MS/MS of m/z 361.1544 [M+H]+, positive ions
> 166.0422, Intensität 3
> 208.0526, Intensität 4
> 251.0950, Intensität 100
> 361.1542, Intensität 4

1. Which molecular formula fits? C17H21ClN6O
2. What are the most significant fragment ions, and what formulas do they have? 251.0950 C13H16ClN2O+; 208.0526 C11H11ClNO+
3. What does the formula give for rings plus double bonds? 10
4. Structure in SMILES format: CN(C)C(=O)CC1CN(Cc2nnnn2C2CC2)c2ccc(Cl)cc21
5. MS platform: Bruker timsTOF Pro 2
6. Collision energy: 20 eV
7. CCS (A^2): 181.2
